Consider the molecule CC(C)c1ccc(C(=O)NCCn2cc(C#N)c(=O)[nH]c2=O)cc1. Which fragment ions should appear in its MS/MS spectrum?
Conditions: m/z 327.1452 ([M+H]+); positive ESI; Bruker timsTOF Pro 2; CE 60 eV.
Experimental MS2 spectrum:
less abundant (5-30%): 77.039,103.054,104.062,117.071,119.086,132.059,147.081
abundant (above 30% of base peak): 91.055
